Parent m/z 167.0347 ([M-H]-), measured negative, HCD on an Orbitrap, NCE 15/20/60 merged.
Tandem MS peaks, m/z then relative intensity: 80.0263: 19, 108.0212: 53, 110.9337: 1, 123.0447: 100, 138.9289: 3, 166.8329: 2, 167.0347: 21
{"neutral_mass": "168.0423", "fragments": "123.0447 C7H7O2-; 108.0212 C6H4O2-; 80.0263 C5H4O-", "neutral_losses": "CO2 (carbon dioxide) to 123.0447", "formula": "C8H8O4", "rdbe": "5", "smiles": "COc1cccc(O)c1C(=O)O", "name": "2-Hydroxy-6-methoxybenzoic acid", "reported_from": "Securidaca longipedunculata, Leptosphaeria spegazzinii, Brickellia veronicifolia, Brickellia veronicaefolia"}
